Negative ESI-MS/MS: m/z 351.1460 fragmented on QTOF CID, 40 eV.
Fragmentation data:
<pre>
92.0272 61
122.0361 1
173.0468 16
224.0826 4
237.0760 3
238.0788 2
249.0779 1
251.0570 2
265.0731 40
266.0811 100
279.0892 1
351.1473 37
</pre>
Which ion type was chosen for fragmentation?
[M-H]-
Formula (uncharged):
C19H20N4O3
Propose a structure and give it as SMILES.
c1c(NC(=O)c2cccc(OCC3CCCO3)c2)ccc2nc(C)nn12
